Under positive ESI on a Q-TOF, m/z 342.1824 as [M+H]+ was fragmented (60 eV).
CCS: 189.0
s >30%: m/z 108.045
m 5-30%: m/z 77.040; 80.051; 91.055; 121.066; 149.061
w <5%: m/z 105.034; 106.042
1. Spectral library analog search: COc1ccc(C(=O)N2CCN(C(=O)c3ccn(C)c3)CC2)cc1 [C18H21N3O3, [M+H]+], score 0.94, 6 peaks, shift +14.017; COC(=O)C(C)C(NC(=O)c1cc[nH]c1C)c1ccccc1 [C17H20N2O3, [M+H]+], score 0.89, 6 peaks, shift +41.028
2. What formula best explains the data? C19H23N3O3
3. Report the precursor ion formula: C19H24N3O3+
4. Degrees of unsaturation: 10
5. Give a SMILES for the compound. c1(C)ccc(C(=O)N2CCN(C(=O)c3ccn(C)c3)CC2)cc1OC
6. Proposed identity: 1-(3-methoxy-4-methylbenzoyl)-4-(1-methyl-1H-pyrrole-3-carbonyl)piperazine
